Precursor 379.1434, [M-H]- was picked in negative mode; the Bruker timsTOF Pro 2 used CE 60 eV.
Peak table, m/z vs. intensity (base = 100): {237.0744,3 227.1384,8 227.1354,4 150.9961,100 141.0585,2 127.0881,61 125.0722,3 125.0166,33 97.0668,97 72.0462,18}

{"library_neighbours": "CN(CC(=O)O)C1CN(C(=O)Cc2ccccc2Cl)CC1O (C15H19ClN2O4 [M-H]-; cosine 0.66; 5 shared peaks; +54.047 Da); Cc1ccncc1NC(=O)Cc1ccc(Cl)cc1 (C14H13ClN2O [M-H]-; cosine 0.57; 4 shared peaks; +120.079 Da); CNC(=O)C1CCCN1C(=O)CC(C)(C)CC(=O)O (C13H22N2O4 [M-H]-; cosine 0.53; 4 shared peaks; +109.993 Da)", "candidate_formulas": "C19H25ClN2O4 (+1.0 ppm), C9H26ClFN8O3S (-3.8 ppm), C17H22ClFN6O (-5.5 ppm); 110 CHNOPSFCl formulas within 10 ppm", "formula": "C19H25ClN2O4", "fragments": "150.9961 C8H4ClO-, 127.0881 C6H11N2O-, 97.0668 C6H9O-", "smiles": "CC(C)(CC(=O)O)CC(=O)N1CCN(C(=O)Cc2ccccc2Cl)CC1"}
